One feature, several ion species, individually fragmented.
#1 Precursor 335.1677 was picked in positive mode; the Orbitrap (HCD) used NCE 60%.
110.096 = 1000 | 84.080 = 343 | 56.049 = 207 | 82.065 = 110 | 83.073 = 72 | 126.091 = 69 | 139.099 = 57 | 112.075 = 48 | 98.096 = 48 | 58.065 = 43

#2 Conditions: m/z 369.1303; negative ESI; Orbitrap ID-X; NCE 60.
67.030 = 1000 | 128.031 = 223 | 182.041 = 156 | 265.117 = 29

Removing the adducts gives 334.1604 from 335.1677 as [M+H]+, 334.1609 from 369.1303 as [M+Cl]-.
1. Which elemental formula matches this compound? C17H20F2N4O
2. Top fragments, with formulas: from the [M+H]+ precursor, 110.096 C7H12N+; 84.080 C5H10N+; 83.073 C5H9N+; 82.065 C5H8N+; 56.049 C3H6N+
3. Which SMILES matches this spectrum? CC(C(=O)Nc1ccc(F)c(F)c1)N1CCCC(n2cccn2)C1
